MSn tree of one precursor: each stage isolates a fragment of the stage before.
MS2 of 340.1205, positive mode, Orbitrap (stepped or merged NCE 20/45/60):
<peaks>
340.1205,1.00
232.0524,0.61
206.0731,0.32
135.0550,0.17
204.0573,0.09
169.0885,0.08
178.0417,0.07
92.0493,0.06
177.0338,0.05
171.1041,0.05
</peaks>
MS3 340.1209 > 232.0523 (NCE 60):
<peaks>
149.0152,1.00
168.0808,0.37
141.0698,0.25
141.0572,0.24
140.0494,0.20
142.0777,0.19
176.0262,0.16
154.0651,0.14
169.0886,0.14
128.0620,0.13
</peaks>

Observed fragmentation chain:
C19H19ClN3O+ -(C6H8N2)-> C13H11ClNO+
{"adduct": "[M+H]+", "formula": "C19H18ClN3O", "smiles": "CCn1cc(-c2ccc(Cl)cc2)cc1C(=O)NCc1cccnc1", "name": "4-(4-CHLOROPHENYL)-1-ETHYL-N-[(PYRIDIN-3-YL)METHYL]-1H-PYRROLE-2-CARBOXAMIDE"}
